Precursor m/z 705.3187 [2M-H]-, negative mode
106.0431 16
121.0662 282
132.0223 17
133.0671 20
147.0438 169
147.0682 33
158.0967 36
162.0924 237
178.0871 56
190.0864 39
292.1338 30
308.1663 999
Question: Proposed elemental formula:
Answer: C21H23NO4
Question: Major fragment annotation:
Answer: 308.1663 C20H22NO2-; 178.0871 C10H12NO2-; 162.0924 C10H12NO-; 147.0438 C9H7O2-; 121.0662 C8H9O-
Question: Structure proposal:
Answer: COc1cccc(CC(=O)N2CCC(C(=O)O)(c3ccccc3)CC2)c1
Question: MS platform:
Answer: Bruker timsTOF Pro 2
Question: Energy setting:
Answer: 60 eV
Question: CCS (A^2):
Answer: 265.8
